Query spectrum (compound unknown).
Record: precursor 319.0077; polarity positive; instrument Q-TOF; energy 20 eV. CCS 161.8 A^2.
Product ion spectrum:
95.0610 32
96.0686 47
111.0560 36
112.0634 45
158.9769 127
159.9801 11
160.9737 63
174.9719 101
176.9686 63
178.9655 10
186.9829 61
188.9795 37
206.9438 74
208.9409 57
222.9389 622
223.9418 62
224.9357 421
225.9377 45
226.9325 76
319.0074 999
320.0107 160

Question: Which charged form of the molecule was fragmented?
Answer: [M+H]+
Question: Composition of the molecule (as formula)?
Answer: C12H12Cl2N2O2S
Question: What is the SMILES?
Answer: CCc1nccn1S(=O)(=O)c1ccc(Cl)c(C)c1Cl
